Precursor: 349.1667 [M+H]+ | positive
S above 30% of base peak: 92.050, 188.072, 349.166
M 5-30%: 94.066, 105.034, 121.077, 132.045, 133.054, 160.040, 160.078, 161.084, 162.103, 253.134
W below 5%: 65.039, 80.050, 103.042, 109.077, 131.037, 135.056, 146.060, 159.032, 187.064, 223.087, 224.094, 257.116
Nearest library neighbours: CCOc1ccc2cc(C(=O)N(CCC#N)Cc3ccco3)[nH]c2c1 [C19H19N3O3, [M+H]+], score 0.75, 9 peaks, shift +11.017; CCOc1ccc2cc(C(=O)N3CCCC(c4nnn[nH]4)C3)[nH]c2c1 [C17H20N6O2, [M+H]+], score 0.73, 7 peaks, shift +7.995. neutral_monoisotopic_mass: 348.1586. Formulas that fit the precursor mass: C16H29Cl2F3 (-1.2 ppm), C20H20N4O2 (+2.3 ppm), C17H21F5N2 (-8.8 ppm), C12H27ClF2N4OS (+9.2 ppm), C18H19F3N4 (+9.3 ppm); 61 CHNOPSFCl formulas within 10 ppm. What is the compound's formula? C20H20N4O2. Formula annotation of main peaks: 188.072 C11H10NO2+, 162.103 C9H12N3+, 160.078 C10H10NO+, 160.040 C9H6NO2+, 133.054 C8H7NO+, 132.045 C8H6NO+, 121.077 C7H9N2+, 92.050 C6H6N+. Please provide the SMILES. CCOc1ccc2cc(C(=O)N(CCC#N)Cc3cccnc3)[nH]c2c1. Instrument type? Bruker timsTOF Pro 2. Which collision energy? 20/40/60 eV combined. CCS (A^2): 194.1.
